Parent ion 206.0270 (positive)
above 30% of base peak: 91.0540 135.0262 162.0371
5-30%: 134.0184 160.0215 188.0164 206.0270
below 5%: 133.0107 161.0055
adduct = [M+H]+
formula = C10H7NO2S
smiles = O=C(O)c1ccc(-c2cscn2)cc1
instrument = Orbitrap ID-X
collision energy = NCE 45%
